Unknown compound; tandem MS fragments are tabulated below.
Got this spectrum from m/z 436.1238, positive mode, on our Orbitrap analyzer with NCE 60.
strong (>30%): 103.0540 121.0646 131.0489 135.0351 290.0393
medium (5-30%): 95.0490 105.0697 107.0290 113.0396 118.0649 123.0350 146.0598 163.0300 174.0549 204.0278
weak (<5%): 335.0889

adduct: [M+H]+
precursor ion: C22H19FN5O2S+
formula: C22H18FN5O2S
groups: amide, benzene ring, thiophene, aryl fluoride
smiles: NC(=O)c1cccc(CCNC(=O)c2nc(-c3cccs3)n(-c3cccc(F)c3)n2)c1
